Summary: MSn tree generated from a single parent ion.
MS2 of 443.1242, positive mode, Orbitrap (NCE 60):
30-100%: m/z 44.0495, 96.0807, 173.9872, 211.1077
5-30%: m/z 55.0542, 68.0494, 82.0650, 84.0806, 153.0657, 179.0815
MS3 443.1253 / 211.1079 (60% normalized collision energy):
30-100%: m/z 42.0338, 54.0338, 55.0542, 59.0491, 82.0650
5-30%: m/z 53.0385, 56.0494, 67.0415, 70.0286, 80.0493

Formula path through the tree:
C19H25Cl2N4O4+, minus C9H10Cl2N2O gives C10H15N2O3+
Q: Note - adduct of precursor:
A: [M+H]+
Q: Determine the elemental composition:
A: C19H24Cl2N4O4
Q: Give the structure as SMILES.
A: COCCN1C(=O)CN(C2CCN(CC(=O)Nc3ccc(Cl)c(Cl)c3)CC2)C1=O
